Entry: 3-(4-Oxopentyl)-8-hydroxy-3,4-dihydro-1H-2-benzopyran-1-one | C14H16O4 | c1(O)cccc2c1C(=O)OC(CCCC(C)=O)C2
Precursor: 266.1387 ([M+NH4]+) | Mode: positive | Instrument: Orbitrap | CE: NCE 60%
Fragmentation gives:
#m/z | Intensität | Zuordnung
43.0177 | 100 | C2H3O+
117.0696 | 18 | C9H9+
128.0618 | 16 | C10H8+
145.0646 | 59 | C10H9O+
152.0618 | 21 | 
157.0645 | 42 | C11H9O+
161.0960 | 32 | C11H13O+
167.0856 | 19 | C13H11+
171.0805 | 44 | C12H11O+
173.0597 | 32 | C11H9O2+
195.0804 | 43 | C14H11O+
